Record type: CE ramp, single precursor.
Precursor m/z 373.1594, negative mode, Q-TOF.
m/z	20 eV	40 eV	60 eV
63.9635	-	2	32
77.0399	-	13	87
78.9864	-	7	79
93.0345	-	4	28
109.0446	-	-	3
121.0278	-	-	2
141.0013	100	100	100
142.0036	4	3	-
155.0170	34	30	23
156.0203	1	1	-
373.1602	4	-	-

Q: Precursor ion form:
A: [M-H]-
Q: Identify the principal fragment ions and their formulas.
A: 155.0170 C7H7O2S-, 141.0013 C6H5O2S-, 78.9864 CH3O2S-, 77.0399 C6H5-, 63.9635 O2S-
Q: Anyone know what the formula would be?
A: C20H26N2O3S
Q: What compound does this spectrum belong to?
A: N-[1-(benzenesulfonyl)butan-2-yl]-1-cyclopentyl-1H-pyrrole-2-carboxamide
Q: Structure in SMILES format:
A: CCC(CS(=O)(=O)c1ccccc1)NC(=O)c1cccn1C1CCCC1
